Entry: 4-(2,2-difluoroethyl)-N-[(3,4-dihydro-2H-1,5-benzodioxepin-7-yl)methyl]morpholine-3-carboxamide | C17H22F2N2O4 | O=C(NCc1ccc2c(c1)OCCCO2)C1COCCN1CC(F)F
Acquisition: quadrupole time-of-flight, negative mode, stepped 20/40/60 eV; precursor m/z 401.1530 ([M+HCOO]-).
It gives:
	121.029 4 [C7H5O2-]
	153.067 11 [C7H9N2O2-]
	200.072 3 [C12H10NO2-]
	271.110 3
	285.124 8 [C16H17N2O3-]
	315.134 5 [C17H19N2O4-]
	335.141 100 [C17H20FN2O4-]
	355.147 36 [C17H21F2N2O4-]
Ion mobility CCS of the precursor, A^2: 190.6
